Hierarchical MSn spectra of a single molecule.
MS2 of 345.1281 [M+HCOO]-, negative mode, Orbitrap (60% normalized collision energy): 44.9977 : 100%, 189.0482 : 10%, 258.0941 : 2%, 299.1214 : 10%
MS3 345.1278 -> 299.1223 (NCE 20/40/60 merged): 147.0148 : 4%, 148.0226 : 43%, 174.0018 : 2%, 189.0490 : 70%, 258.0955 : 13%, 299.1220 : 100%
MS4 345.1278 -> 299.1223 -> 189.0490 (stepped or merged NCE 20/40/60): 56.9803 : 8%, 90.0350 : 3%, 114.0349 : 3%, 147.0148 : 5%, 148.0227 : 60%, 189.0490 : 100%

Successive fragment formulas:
C18H21N2O3S- -(CH2O2)-> C17H19N2OS- -(C7H10O)-> C10H9N2S-
Q: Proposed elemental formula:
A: C17H20N2OS
Q: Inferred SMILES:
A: Cc1nc(-c2cccc(NC(=O)C3CCCCC3)c2)cs1
